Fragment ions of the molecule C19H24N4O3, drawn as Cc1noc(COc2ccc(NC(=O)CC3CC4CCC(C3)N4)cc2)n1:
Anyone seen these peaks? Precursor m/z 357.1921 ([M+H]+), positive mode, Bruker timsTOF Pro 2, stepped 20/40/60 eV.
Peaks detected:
30-100%: 357.193 [C19H25N4O3+], 152.108 [C9H14NO+] | 5-30%: 340.167 [C19H22N3O3+], 135.081 [C9H11O+], 124.112 [C8H14N+], 110.098 [C7H12N+], 109.101 [C8H13+], 109.065 [C7H9O+], 107.086 [C8H11+], 96.045 [C5H6NO+], 93.070 [C7H9+], 91.054 [C7H7+], 81.070 [C6H9+], 79.054 [C6H7+], 77.039 [C6H5+], 67.055 [C5H7+]
Ion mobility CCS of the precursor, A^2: 197.3
